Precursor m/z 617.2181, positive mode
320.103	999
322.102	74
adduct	[2M+Na]+
formula	C13H19N3O3S
instrument	Bruker timsTOF Pro 2
collision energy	stepped 20/40/60 eV
ccs	235.8
